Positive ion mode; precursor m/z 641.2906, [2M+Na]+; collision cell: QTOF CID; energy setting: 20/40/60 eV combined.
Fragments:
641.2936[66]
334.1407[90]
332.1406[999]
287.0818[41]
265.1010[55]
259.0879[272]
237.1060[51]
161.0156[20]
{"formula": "C15H23N3O2S", "fragments": "332.1406 C15H23N3NaO2S+; 259.0879 C12H16N2NaOS+; 237.1060 C12H17N2OS+", "smiles": "C1CCCCC1(NC(=O)c1nc(C)sc1C)C(=O)N(C)C", "name": "N-[1-(dimethylcarbamoyl)cyclohexyl]-2,5-dimethyl-1,3-thiazole-4-carboxamide"}
